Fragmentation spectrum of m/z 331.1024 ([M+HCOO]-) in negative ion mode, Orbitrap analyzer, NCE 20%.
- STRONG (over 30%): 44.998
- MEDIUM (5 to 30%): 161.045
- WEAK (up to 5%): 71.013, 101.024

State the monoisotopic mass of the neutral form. 286.1053. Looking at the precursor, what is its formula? C14H19O9-. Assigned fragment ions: 44.998 CHO2-. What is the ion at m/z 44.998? CHO2-. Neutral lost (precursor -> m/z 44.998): C13H18O7. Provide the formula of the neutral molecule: C13H18O7. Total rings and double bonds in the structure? 5. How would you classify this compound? Organic oxygen compounds / Organooxygen compounds. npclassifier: Shikimates and Phenylpropanoids; Phenylpropanoids (C6-C3). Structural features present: alcohol, methoxy, glycoside, benzene ring. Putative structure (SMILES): COc1ccc(OC2OC(CO)C(O)C(O)C2O)cc1. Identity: Methylarbutin.
